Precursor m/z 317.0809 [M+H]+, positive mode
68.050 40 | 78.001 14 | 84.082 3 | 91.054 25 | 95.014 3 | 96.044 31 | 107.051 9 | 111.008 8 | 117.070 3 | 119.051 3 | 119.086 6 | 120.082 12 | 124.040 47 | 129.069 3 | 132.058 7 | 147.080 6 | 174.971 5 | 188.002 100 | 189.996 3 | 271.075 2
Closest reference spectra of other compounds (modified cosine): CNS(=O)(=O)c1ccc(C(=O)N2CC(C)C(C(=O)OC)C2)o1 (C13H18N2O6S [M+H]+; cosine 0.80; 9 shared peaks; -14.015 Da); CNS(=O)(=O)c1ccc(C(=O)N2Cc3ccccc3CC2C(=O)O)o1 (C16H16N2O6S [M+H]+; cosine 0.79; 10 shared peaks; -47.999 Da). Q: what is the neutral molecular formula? C12H16N2O6S. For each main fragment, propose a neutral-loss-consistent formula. 188.002 C6H6NO4S+; 124.040 C6H6NO2+; 111.008 C5H3O3+; 96.044 C5H6NO+; 95.014 C5H3O2+; 84.082 C5H10N+; 78.001 CH4NOS+; 68.050 C4H6N+. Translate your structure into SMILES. N1(C(=O)c2ccc(S(=O)(=O)NC)o2)CCC(C)(C(=O)O)C1. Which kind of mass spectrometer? Bruker timsTOF Pro 2. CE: 40 eV. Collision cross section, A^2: 172.4.
